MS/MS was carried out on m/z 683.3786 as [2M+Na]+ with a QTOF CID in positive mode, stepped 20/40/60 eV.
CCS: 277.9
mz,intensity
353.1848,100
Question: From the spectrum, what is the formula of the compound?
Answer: C19H26N2O3
Question: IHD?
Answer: 8
